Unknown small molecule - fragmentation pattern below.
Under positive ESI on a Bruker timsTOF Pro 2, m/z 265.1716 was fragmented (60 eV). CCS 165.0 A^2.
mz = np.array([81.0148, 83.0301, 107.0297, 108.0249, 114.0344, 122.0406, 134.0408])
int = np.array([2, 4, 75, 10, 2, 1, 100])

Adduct [M+H]+ -> M = 265.1716 - 1.0073 = 264.1643 Da
10 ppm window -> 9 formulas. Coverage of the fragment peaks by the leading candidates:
C15H21FN2O +2.0 ppm, 99%
C12H22F2N2O2 -2.3 ppm, 1%
C18H20N2 +6.3 ppm, 1%
C8H18F2N8 +7.9 ppm, 2%
C10H24N4O2S +8.8 ppm, 96%
Fragments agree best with C15H21FN2O, which has 6 rings plus double bonds and a +2.0 ppm error.
Can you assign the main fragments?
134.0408 C8H5FN+, loss of C7H17NO
107.0297 C7H4F+, loss of C8H18N2O
We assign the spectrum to 3-{[(1-ethoxy-3-methylbutan-2-yl)amino]methyl}-4-fluorobenzonitrile, formula C15H21FN2O, SMILES CCOCC(NCc1cc(C#N)ccc1F)C(C)C.
Be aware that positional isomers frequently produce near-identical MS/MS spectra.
